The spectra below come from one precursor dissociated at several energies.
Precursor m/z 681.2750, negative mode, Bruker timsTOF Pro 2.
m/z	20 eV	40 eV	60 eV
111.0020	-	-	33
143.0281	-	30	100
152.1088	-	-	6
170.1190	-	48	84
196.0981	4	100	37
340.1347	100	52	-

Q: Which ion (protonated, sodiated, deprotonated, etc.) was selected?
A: [2M-H]-
Q: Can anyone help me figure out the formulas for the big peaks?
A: 196.0981 C10H14NO3-, 170.1190 C9H16NO2-, 143.0281 C5H7N2OS-, 111.0020 C4H3N2S-
Q: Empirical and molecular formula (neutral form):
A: C15H23N3O4S
Q: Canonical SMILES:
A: COCc1csc(NC(=O)NC(C)C2CC(C(=O)O)C2(C)C)n1
